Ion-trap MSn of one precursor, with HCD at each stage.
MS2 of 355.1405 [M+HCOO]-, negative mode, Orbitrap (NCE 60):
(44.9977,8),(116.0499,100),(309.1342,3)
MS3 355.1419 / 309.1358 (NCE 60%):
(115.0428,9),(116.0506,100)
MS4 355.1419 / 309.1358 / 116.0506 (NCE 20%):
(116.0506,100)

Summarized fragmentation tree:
C18H19N4O4-, minus CH2O2 gives C17H17N4O2-, minus C9H11N3O2 gives C8H6N-
Question: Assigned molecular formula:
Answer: C17H18N4O2
Question: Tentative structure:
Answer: O=C(Nc1cnn(CC2CCCO2)c1)c1ccc2[nH]ccc2c1
